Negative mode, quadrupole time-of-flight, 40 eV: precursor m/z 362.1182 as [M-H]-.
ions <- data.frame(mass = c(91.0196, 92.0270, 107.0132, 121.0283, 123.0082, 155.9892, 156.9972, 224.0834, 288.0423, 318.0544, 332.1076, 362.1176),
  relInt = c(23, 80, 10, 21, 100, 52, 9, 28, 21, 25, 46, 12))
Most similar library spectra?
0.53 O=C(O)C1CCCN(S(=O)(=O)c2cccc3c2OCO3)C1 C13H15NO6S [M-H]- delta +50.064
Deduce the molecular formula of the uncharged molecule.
C17H21N3O4S
What's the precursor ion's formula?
C17H20N3O4S-
In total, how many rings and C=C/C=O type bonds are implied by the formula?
9
Structure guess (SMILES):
CCN(CC)c1ccc(CNS(=O)(=O)c2cccc3c2OCO3)cn1
Proper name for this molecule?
N-{[6-(diethylamino)pyridin-3-yl]methyl}-1,3-dioxaindane-4-sulfonamide
